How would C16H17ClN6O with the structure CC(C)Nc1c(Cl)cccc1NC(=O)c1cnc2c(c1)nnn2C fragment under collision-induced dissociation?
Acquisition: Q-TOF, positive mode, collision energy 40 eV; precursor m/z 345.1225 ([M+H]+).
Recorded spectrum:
78.034:107 93.022:21 105.045:247 106.029:115 133.040:999 161.046:299
CCS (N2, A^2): 181.7
